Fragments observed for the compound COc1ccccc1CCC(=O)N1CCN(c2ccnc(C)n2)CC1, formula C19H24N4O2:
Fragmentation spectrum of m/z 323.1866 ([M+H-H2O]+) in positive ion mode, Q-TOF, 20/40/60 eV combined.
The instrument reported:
Low, ≤ 5 %: [78.035 [C5H4N+] 103.030 [C6H3N2+] 120.057 [C6H6N3+]]
Mid, 5–30 %: [105.046 [C6H5N2+] 119.061 [C7H7N2+] 190.123 [C12H16NO+] 323.187 [C19H23N4O+]]
High, > 30 %: [146.072 [C8H8N3+]]
